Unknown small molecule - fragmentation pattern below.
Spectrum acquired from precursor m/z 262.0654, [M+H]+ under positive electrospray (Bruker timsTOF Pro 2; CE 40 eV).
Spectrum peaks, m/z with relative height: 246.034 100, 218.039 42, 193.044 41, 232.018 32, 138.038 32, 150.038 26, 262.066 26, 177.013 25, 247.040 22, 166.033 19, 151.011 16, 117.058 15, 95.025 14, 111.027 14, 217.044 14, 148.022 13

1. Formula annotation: C12H11N3O2S
2. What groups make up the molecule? thiophene; pyrimidine
3. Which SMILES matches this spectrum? c1(=O)[nH]c(-c2ccon2)nc2scc(C(C)C)c12
